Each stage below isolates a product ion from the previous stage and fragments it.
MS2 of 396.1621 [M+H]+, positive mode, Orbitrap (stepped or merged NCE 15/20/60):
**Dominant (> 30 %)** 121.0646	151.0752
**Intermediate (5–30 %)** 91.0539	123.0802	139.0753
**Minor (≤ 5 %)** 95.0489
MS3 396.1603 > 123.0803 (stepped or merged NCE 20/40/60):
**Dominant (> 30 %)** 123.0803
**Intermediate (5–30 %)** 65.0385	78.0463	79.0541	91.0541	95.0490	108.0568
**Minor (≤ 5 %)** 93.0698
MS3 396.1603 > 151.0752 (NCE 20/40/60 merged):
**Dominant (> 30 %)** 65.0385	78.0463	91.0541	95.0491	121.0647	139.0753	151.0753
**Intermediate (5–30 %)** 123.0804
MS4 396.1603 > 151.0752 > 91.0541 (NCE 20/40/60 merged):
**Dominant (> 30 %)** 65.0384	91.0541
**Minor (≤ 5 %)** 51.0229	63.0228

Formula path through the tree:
C23H23FNO4+ -(C15H12FNO3)-> C8H11O+
C23H23FNO4+ -(C14H12FNO2)-> C9H11O2+ -(C2H4O2)-> C7H7+
- State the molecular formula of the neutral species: C23H22FNO4
- SMILES: COc1ccc(OC)c(CN(C(C)=O)c2cc(F)ccc2Oc2ccccc2)c1
